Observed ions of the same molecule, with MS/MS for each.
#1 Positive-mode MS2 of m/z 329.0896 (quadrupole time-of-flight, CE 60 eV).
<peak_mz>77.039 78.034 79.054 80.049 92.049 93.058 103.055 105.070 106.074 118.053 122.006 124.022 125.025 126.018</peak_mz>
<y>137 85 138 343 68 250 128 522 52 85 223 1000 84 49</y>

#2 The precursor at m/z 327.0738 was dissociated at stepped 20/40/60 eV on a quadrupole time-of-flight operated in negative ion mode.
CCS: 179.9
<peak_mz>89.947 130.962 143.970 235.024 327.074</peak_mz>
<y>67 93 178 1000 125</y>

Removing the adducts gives 328.0823 from 329.0896 as [M+H]+; 328.0811 from 327.0738 as [M-H]-.
{"formula": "C16H16N4S2", "fragments": "from the [M+H]+ precursor, 124.022 C6H6NS+; 122.006 C6H4NS+; 105.070 C8H9+; 93.058 C6H7N+; 80.049 C5H6N+", "smiles": "c1ccc(CCNc2nnc(SCc3ccccn3)s2)cc1"}
